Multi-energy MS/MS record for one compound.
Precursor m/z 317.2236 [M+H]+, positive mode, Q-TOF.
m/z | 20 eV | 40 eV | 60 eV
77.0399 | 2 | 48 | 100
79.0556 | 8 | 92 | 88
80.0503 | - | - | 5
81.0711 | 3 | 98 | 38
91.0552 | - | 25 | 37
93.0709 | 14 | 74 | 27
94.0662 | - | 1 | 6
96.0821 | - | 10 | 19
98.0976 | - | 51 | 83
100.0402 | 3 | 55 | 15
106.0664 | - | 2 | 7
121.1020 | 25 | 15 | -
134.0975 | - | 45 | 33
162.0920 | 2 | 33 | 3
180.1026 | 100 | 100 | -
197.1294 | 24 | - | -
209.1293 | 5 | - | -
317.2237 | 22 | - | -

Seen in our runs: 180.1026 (C10H14NO2+) tops the low-energy scan, 77.0399 (C6H5+) tops the high-energy scan.
What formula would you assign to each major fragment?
197.1294 C10H17N2O2+; 180.1026 C10H14NO2+; 162.0920 C10H12NO+; 134.0975 C9H12N+; 121.1020 C9H13+; 98.0976 C6H12N+; 96.0821 C6H10N+; 93.0709 C7H9+
Formula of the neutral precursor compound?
C19H28N2O2
Deduced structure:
CC(C)(C)c1cnc(CCC(=O)N2CC3(CCC3)C2C2CC2)o1
